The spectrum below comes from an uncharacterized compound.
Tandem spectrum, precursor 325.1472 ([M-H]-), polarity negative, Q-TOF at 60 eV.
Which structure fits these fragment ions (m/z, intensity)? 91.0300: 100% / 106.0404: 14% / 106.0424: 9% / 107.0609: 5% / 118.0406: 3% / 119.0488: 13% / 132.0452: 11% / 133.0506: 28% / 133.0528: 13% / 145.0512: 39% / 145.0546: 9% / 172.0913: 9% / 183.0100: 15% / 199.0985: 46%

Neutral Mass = 326.1543
Precursor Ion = C18H18FN4O-
Fragments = 199.0985 C11H11N4-, 145.0512 C7H5N4-, 133.0506 C6H5N4-
Formula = C18H19FN4O
Rdbe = 11
Groups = alcohol; benzene ring; pyrrolidine; pyrimidine; aryl fluoride
Smiles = c1(N2CCC(CO)(Cc3ccc(F)cc3)C2)ncnc2[nH]ccc12
